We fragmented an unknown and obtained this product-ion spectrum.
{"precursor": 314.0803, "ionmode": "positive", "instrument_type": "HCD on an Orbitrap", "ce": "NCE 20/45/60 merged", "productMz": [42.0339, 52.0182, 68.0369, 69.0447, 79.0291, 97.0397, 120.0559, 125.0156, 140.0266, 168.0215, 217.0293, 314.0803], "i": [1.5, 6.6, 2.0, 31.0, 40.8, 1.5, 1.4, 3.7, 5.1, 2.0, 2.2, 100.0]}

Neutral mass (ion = [M+H]+): 314.0803 - 1.0073 = 313.0730 Da.
Against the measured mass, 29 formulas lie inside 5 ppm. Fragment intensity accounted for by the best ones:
C15H12ClN5O 0.0 ppm, 100%
C14H12N5O2P +0.5 ppm, 100%
C10H9F2N7O3 -1.5 ppm, 100%
C13H8FN7O2 +2.1 ppm, 100%
C11H13FN5O3P -3.1 ppm, 100%
C14H12N5O2P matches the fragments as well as C15H12ClN5O; still, the formula is C15H12ClN5O (0.0 ppm, RDBE 12).
So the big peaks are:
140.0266 C7H7ClN+, loss of C8H6N4O
125.0156 C7H6Cl+, loss of C8H7N5O; chlorobenzyl
79.0291 C4H3N2+, loss of C11H10ClN3O
69.0447 C3H5N2+, loss of C12H8ClN3O
52.0182 C3H2N+, loss of C12H11ClN4O
Everything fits N-(3-chloro-2-methylphenyl)-6-(1H-imidazol-1-yl)pyridazine-3-carboxamide, C15H12ClN5O, SMILES c1cn(-c2ccc(C(=O)Nc3cccc(Cl)c3C)nn2)cn1.
